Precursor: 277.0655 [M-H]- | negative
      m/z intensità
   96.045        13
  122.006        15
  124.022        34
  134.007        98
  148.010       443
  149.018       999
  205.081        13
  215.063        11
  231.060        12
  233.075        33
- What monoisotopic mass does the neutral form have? 278.0725
- Possible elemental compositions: C13H14N2O3S (+0.9 ppm), C8H17F2O6P (-1.1 ppm), C12H19ClO3S (-5.6 ppm), C6H17ClFN4O3P (+6.1 ppm); 42 CHNOPSFCl formulas within 10 ppm
- What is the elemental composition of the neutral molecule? C13H14N2O3S
- Write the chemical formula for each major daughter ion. 149.018 C7H5N2S-, 148.010 C7H4N2S-, 134.007 C7H4NS-
- Single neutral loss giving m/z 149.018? C6H8O3
- In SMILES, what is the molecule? O=C(O)C1CC(O)C(Nc2nc3ccccc3s2)C1
- Instrument: Bruker timsTOF Pro 2
- CE: 40 eV
- Collision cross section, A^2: 164.7
